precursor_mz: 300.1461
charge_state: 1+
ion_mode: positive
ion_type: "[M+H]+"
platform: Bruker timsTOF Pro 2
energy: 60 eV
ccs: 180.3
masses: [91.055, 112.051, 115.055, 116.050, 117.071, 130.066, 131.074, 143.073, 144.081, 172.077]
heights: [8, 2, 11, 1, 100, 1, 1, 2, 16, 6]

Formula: C15H17N5O2
Groups: amide; benzene ring; indole
Smiles: Cc1ccc2[nH]c(C(=O)NCc3n[nH]c(=O)n3C)cc2c1C
Name: 4,5-dimethyl-N-[(4-methyl-5-oxo-4,5-dihydro-1H-1,2,4-triazol-3-yl)methyl]-1H-indole-2-carboxamide
